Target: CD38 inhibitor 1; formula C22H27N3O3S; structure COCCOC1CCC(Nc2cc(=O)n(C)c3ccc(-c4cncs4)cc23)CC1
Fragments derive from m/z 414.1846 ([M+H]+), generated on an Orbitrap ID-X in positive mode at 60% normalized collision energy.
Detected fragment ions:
above 30% of base peak: 81.070 [C6H9+] 258.070 [C13H12N3OS+]
5-30%: 59.049 [C3H7O+] 79.054 [C6H7+] 243.046 270.070 [C14H12N3OS+]
below 5%: 53.038 [C4H5+] 213.048 [C12H9N2S+] 216.059 [C11H10N3S+] 218.051 231.059 338.132 [C19H20N3OS+]
